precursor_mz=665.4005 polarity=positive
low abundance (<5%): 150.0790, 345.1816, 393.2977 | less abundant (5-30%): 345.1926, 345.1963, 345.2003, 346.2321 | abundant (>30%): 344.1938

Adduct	[2M+Na]+
Formula	C17H27N3O3
Instrument	Bruker timsTOF Pro 2
Collision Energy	20 eV
Ccs	274.6
